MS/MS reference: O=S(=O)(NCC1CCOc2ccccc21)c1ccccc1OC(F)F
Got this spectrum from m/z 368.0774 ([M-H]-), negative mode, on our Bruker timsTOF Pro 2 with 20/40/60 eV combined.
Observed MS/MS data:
318.0815(100%) [C16H16NO4S-];172.0079(34%) [C6H6NO3S-];368.0774(28%) [C17H16F2NO4S-];153.9974(15%);93.0346(6%) [C6H5O-];319.0796(6%);108.0219(5%);156.9968(5%) [C6H5O3S-];133.0667(3%)
